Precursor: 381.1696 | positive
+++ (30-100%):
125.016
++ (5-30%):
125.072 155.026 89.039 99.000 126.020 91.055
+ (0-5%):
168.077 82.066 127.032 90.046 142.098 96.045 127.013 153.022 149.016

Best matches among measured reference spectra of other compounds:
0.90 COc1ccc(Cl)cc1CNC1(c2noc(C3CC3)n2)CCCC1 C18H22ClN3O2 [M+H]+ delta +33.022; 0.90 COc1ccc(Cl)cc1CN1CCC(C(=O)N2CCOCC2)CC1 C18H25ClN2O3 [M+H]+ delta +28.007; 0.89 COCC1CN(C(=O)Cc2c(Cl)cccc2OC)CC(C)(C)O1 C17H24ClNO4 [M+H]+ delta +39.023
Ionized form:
[M+H]+
Which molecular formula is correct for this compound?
C18H25ClN4O3
Any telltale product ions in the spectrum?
125.016 = chlorobenzyl, 91.055 = benzyl/tropylium
Groups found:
methoxy; urea; benzene ring; piperidine; aryl chloride
Structure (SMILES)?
c1c(Cl)ccc(OC)c1CNC(=O)N1CCC2C(C1)NC(=O)N2C(C)C
Which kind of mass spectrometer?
Bruker timsTOF Pro 2
Energy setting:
60 eV
CCS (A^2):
180.6
